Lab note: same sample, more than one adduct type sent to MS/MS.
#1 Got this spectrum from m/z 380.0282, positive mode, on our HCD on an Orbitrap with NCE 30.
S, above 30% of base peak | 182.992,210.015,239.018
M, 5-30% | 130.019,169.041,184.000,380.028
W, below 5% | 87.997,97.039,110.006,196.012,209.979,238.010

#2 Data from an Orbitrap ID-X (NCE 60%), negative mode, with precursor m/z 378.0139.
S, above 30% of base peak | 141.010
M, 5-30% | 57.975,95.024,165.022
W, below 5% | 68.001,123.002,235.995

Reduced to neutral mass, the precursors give 379.0209 from 380.0282 as [M+H]+; 379.0212 from 378.0139 as [M-H]-.
{"formula": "C16H14ClN3O2S2", "smiles": "c1c(Cl)ccc(OC(C)C(=O)Nc2nnc(-c3cccs3)s2)c1C"}
